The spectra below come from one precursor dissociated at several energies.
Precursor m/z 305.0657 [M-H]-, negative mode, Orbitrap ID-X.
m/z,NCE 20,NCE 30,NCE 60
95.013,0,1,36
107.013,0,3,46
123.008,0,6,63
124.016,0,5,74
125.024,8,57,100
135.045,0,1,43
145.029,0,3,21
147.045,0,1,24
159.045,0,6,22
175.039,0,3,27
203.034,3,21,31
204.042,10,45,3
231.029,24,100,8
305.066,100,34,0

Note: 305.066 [C15H13O7-] is the top peak at low CE, replaced by 125.024 [C6H5O3-] once the energy is high.
Fragments	231.029 C12H7O5-; 204.042 C11H8O4-; 203.034 C11H7O4-; 147.045 C9H7O2-; 145.029 C9H5O2-; 135.045 C8H7O2-; 125.024 C6H5O3-; 124.016 C6H4O3-
Formula	C15H14O7
Smiles	CCOC(=O)c1ccc(CC(=O)c2ccc(O)c(O)c2O)o1
